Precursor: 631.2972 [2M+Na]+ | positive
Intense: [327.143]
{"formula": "C15H20N4O3", "rdbe": "8", "instrument": "Bruker timsTOF Pro 2", "collision_energy": "20 eV", "ccs": "251.6"}
